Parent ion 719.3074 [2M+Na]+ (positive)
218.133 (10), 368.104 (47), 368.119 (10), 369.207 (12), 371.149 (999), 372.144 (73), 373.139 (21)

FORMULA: C20H20N4O2
INSTRUMENT: Bruker timsTOF Pro 2
COLLISION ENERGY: 60 eV
CCS: 256.1
